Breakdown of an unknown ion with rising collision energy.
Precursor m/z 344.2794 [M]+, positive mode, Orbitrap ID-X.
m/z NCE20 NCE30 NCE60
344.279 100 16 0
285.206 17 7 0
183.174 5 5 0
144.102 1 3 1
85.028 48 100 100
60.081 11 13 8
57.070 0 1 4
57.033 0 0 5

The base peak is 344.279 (C19H38NO4+) when the collision energy is low and 85.028 (C4H5O2+) when it is high.
What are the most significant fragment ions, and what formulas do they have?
285.206 C16H29O4+, 85.028 C4H5O2+, 60.081 C3H10N+
Q: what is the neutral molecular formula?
C19H38NO4+
Which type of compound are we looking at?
Lipids and lipid-like molecules > Fatty Acyls > Fatty acid esters
Any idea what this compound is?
Lauroylcarnitine
Inferred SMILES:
CCCCCCCCCCCC(=O)OC(CC(=O)O)C[N+](C)(C)C
